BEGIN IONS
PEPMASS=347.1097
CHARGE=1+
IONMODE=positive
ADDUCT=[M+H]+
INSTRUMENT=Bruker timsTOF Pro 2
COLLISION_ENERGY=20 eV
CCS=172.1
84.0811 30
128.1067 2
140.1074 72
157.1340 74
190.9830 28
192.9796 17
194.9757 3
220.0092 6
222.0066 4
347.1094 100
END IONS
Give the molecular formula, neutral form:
C16H21Cl2FN2O
Annotation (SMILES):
CCC(=O)N1CCC(NC(C)c2c(Cl)ccc(F)c2Cl)CC1
